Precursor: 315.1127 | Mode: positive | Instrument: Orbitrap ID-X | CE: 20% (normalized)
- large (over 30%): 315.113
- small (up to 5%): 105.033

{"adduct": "[M+H]+", "formula": "C20H14N2O2", "smiles": "O=C(Nc1ccc2nc(-c3ccccc3)oc2c1)c1ccccc1"}
